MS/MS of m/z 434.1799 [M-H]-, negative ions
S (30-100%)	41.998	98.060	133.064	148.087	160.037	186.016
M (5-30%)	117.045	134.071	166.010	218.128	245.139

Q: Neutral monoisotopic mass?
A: 435.1882
Q: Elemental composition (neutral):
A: C21H24F3N5O2
Q: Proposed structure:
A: Cn1c(CNC(=O)C2CCC2)nc2c1CN(C(=O)Nc1ccc(C(F)(F)F)cc1)CC2
Q: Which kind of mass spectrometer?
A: Orbitrap ID-X
Q: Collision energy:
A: 60% (normalized)
